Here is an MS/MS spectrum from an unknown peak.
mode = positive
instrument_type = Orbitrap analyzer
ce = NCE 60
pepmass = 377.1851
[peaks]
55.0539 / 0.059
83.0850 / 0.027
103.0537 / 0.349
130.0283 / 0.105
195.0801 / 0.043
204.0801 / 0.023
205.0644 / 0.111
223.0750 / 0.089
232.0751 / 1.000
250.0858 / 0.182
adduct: [M+H]+
formula: C23H24N2O3
smiles: O=C(NC1CCCCC1)C(Cc1ccccc1)N1C(=O)c2ccccc2C1=O
name: N-cyclohexyl-2-(1,3-dioxo-1,3-dihydro-2H-isoindol-2-yl)-3-phenylpropanamide
